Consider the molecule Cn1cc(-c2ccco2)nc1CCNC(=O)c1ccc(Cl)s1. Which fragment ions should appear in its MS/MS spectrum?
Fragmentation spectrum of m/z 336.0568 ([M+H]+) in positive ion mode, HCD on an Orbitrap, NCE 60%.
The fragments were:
│ M/Z │ RelativeIntensity │
│ 53.038 │ 2 │
│ 80.049 │ 2 │
│ 81.033 │ 2 │
│ 94.065 │ 54 │
│ 106.065 │ 3 │
│ 122.060 │ 6 │
│ 144.951 │ 26 │
│ 146.084 │ 22 │
│ 147.092 │ 51 │
│ 162.079 │ 3 │
│ 175.087 │ 100 │
